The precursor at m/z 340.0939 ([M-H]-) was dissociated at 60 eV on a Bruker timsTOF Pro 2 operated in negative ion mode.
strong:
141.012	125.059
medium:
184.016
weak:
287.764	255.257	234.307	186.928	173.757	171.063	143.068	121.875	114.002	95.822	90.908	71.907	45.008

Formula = C16H20ClNO5
Smiles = COc1cc(C(=O)NCC(C(=O)O)C2CCOCC2)ccc1Cl
